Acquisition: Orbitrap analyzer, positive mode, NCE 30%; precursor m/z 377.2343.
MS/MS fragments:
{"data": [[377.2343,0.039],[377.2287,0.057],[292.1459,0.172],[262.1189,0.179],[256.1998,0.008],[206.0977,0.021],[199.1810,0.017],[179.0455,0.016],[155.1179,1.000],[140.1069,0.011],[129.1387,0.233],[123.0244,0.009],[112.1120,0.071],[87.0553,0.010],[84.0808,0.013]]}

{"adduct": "[M+H]+", "formula": "C20H29FN4O2", "smiles": "O=C(NCCN1CCCCC1)NC1CCN(C(=O)c2ccccc2F)CC1"}
